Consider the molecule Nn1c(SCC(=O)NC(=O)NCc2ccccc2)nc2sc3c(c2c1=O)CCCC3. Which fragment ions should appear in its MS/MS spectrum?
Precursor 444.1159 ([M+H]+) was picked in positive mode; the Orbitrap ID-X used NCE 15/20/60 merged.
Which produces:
Low abundance: 210.058, 219.988 [C10H6NOS2+], 220.012 [C10H8N2S2+], 266.041 [C11H12N3OS2+]
Less abundant: 91.054 [C7H7+], 192.047, 196.042, 222.004 [C10H8NOS2+], 237.015 [C10H9N2OS2+], 337.042 [C13H13N4O3S2+]
Abundant: 239.030 [C10H11N2OS2+], 294.037 [C12H12N3O2S2+]
